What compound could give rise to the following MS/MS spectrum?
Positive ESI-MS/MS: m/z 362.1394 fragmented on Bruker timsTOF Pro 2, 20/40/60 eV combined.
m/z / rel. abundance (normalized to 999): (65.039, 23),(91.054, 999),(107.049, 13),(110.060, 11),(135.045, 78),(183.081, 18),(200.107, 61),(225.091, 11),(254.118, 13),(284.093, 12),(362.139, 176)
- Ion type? [M+H]+
- What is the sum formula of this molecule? C22H19NO4
- What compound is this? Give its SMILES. O=C(Nc1ccc(OCc2ccccc2)cc1)C1COc2ccccc2O1
